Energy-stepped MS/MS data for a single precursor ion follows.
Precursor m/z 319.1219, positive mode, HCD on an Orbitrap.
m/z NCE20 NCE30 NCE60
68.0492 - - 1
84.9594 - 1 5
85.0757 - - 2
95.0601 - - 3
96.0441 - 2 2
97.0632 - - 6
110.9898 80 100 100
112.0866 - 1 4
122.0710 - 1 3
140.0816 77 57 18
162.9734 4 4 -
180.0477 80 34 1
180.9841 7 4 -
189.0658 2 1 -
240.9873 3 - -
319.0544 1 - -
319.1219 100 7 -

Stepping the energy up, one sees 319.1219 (C15H19N4O2S+) lose its lead to 110.9898 (C5H3OS+).
adduct	[M+H]+
formula	C15H18N4O2S
smiles	CN(C)c1cncc(OC2CCN(C(=O)c3cccs3)C2)n1
